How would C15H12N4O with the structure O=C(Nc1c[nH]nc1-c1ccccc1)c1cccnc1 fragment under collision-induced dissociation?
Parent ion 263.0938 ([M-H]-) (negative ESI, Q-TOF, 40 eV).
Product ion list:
78.0336 11 C5H4N-
128.0496 8 C9H6N-
184.0518 100 C10H6N3O-
263.0895 8 C15H11N4O-
